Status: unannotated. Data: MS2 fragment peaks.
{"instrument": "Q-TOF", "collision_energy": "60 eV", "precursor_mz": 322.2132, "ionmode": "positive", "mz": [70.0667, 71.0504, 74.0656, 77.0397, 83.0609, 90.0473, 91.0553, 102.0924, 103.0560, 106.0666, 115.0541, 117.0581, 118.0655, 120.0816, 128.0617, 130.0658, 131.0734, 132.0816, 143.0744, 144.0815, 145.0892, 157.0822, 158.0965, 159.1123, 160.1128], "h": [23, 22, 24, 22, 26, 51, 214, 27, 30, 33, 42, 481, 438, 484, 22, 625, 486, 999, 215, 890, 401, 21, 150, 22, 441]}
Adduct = [M+H]+
Formula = C17H27N3O3
Smiles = C(=O)(NCC1CCN(C)c2ccccc21)NC(CO)CCOC
